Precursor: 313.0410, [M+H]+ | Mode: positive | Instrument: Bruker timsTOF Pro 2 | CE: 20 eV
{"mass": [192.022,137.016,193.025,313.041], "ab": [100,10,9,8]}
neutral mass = 312.0335
formula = C13H13ClN2O3S
rdbe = 8
smiles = O=S1(=O)CCCN1Cc1ncc(-c2ccc(Cl)cc2)o1
